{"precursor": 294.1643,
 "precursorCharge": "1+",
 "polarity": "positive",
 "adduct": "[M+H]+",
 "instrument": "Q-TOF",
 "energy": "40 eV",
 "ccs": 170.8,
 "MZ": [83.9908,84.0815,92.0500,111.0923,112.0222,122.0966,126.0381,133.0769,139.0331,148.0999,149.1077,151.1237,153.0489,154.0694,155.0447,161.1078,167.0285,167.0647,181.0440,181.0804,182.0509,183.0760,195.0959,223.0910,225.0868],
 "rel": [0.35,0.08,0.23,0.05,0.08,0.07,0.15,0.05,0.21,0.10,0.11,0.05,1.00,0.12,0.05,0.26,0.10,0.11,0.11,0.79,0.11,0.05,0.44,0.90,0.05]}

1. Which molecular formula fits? C15H23N3OS
2. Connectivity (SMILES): CC(C)c1cnc(SCC(=O)N(C)C2CC2)n1C1CC1
